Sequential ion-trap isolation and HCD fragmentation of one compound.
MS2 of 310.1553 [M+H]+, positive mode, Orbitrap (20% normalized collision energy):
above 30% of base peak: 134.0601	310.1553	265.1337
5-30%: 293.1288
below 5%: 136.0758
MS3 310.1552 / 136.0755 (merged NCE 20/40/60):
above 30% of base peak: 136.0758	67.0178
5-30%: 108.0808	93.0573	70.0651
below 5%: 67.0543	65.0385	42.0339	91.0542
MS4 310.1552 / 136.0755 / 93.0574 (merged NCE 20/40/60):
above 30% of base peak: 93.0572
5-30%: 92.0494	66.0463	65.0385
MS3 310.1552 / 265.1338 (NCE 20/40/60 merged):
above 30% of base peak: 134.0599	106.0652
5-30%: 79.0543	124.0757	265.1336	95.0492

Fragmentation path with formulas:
C18H20N3O2+, minus C10H10N2O gives C8H10NO+, minus C2H3O gives C6H7N+
C18H20N3O2+, minus CH3NO gives C17H17N2O+
FORMULA: C18H19N3O2
SMILES: Cc1ccc(C(=O)N2Cc3ccccc3CC2C(N)=O)c(C)n1
